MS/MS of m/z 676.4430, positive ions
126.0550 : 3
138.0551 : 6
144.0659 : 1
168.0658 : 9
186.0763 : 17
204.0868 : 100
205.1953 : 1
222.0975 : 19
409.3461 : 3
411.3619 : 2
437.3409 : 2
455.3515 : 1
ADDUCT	[M+H]+
NEUTRAL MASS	675.4346
FORMULA	C38H61NO9
PRECURSOR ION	C38H62NO9+
FRAGMENTS	222.0975 C8H16NO6+; 204.0868 C8H14NO5+; 186.0763 C8H12NO4+; 168.0658 C8H10NO3+; 138.0551 C7H8NO2+
RDBE	9
CLASS	Terpene glycosides
NP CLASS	Terpenoids / Triterpenoids / Oleanane triterpenoids
SMILES	CC(=O)NC1C(OC2CCC3(C)C(CCC4(C)C3CC=C3C5CC(C)(C)CCC5(C(=O)O)C(O)CC34C)C2(C)C)OC(CO)C(O)C1O
MAIN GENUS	Tetrapleura
INSTRUMENT	Orbitrap ID-X
COLLISION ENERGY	NCE 20%
